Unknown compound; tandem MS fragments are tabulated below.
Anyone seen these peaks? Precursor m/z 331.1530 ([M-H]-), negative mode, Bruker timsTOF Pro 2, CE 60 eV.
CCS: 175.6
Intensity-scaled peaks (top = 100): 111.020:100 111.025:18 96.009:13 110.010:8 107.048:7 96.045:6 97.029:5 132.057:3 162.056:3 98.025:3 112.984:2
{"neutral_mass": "332.1597", "formula": "C15H20N6O3", "groups": "amide", "smiles": "CC(NC(=O)Cn1[nH]c(=O)ccc1=O)c1nnc2n1CCCCC2"}
